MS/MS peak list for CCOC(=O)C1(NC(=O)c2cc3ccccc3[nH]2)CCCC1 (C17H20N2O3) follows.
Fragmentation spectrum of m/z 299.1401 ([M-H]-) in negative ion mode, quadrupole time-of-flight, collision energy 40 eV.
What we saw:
m/z 116.0509 intensiteit 100
m/z 136.0401 intensiteit 7
m/z 141.0458 intensiteit 36
m/z 159.0568 intensiteit 27
m/z 209.1083 intensiteit 16
m/z 225.1041 intensiteit 53
m/z 235.0867 intensiteit 15
m/z 253.0989 intensiteit 10
Collision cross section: 176.7
